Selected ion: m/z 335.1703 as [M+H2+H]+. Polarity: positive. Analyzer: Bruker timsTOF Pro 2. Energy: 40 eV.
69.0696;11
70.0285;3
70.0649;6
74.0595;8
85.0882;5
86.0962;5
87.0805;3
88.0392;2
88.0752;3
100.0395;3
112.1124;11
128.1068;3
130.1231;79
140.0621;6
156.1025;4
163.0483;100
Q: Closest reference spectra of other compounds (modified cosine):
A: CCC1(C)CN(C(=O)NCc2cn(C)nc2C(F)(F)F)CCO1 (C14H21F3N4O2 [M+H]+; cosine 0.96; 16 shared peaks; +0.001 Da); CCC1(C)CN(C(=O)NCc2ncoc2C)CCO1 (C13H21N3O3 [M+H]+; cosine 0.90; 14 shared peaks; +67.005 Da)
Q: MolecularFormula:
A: C16H20N4O4
Q: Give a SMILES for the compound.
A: n1nc(C(C)C)oc1C1CN(C(=O)c2c(C)ccnc2O)CCO1
